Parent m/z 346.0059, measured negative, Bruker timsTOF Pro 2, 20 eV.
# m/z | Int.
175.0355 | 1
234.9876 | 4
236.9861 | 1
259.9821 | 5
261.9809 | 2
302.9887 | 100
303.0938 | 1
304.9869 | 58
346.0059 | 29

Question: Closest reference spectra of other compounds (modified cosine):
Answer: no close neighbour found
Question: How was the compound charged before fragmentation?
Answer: [M-H]-
Question: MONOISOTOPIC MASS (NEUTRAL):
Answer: 347.0130
Question: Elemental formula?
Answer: C12H10BrN7O
Question: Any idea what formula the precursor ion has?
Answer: C12H9BrN7O-
Question: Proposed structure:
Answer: Cc1c(C(=O)Nc2nnn[nH]2)cnn1-c1cccc(Br)c1
Question: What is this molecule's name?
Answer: 1-(3-bromophenyl)-5-methyl-N-(1H-1,2,3,4-tetrazol-5-yl)-1H-pyrazole-4-carboxamide
